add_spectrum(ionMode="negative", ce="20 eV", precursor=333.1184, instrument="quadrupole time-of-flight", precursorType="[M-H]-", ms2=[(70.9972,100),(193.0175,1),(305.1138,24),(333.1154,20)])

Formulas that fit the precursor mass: C16H19FN4OS (-2.0 ppm), C16H25ClFO2P (-2.4 ppm), C10H19ClN8O3 (-3.6 ppm), C10H18N6O7 (+5.9 ppm), C13H22F4O3S (+9.3 ppm); 67 CHNOPSFCl formulas within 10 ppm. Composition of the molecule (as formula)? C16H19FN4OS. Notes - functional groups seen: amide, aniline nitrogen, benzene ring, piperidine, aryl fluoride. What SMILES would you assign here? C1C(NC(=O)c2snnc2C)CCCN1c1cc(C)ccc1F.
